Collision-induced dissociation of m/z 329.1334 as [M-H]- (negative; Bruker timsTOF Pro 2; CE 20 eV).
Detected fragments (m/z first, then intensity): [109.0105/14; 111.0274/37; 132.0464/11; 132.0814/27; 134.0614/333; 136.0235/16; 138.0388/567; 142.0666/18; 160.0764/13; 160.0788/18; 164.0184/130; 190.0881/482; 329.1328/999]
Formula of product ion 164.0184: C8H6NOS-. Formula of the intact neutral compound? C18H22N2O2S. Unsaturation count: 9. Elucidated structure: O=C(NC(CCCO)c1ccccc1)N1CCc2sccc2C1.
